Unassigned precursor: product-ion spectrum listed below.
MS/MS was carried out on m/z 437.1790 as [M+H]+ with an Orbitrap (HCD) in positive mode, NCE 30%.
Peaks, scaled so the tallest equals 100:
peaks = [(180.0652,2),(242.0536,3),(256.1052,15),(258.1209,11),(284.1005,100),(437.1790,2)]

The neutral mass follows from [M+H]+ as 437.1790 - 1.0073 = 436.1717 Da.
101 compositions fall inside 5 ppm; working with C21H23F3N4O3 (-1.2 ppm; RDBE 11).
Peak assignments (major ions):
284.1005 C13H13F3N3O+, loss of C8H11NO2
258.1209 C12H15F3N3+, loss of C9H9NO3
256.1052 C12H13F3N3+, loss of C9H11NO3
Likely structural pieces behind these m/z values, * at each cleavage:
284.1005 *C(=O)N1CCC2CN(c3ccc(C(F)(F)F)cn3)CC21
258.1209 *N1CCC2CN(c3ccc(C(F)(F)F)cn3)CC21
256.1052 *N1CCC2CN(c3ccc(C(F)(F)F)cn3)CC21
Compound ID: N-(2,3-dimethoxyphenyl)-5-[5-(trifluoromethyl)pyridin-2-yl]-octahydropyrrolo[3,4-b]pyrrole-1-carboxamide; molecular formula C21H23F3N4O3; SMILES COc1cccc(NC(=O)N2CCC3CN(c4ccc(C(F)(F)F)cn4)CC32)c1OC
Note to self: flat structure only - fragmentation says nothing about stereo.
